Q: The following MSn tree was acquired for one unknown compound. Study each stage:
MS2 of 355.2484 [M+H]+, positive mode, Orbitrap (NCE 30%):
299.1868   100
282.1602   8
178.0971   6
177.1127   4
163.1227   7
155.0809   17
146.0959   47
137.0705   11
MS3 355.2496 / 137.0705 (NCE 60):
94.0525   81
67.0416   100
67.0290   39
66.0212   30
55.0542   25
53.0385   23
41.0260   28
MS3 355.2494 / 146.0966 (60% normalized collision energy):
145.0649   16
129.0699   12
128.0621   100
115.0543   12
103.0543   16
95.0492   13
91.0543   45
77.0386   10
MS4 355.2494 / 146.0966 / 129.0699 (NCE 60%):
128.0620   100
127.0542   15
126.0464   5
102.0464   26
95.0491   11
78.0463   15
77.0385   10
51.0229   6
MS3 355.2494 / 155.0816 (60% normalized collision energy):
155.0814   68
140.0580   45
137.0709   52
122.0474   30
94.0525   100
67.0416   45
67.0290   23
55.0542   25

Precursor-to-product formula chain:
C21H31N4O+, minus C14H22N2 gives C7H9N2O+
C21H31N4O+, minus C11H19N3O gives C10H12N+, minus H3N gives C10H9+
Q: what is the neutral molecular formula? C21H30N4O. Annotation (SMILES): CC(C)c1cc(C(=O)N2CC(N)C(c3ccccc3)C2)nn1C(C)(C)C.
